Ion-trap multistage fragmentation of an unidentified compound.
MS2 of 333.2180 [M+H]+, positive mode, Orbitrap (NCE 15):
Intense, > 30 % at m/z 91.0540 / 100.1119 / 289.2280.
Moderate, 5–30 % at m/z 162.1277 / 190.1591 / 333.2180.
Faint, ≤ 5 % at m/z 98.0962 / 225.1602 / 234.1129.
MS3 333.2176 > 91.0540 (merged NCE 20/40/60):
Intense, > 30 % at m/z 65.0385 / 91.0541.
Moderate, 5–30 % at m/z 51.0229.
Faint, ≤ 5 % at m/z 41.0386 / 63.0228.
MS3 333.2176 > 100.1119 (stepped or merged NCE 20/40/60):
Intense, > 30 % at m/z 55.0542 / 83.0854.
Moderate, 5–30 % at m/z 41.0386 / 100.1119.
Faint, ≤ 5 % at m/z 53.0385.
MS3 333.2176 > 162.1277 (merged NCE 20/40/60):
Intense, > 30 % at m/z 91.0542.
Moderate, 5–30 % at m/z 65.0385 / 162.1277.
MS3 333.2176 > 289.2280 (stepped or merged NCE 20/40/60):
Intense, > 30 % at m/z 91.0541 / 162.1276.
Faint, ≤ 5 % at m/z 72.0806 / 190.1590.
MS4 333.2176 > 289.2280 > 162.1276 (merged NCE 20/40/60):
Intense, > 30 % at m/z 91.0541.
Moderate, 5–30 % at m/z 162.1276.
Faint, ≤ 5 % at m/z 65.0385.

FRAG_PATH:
C19H29N2O3+ -(C12H22N2O3)-> C7H7+
C19H29N2O3+ -(C13H15NO3)-> C6H14N+
C19H29N2O3+ -(C8H13NO3)-> C11H16N+
C19H29N2O3+ -(CO2)-> C18H29N2O+ -(C7H13NO)-> C11H16N+
{"formula": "C19H28N2O3", "smiles": "CC(C)C(NC(=O)OCc1ccccc1)C(=O)NC1CCCCC1", "name": "benzyl 1-[(cyclohexylamino)carbonyl]-2-methylpropylcarbamate"}
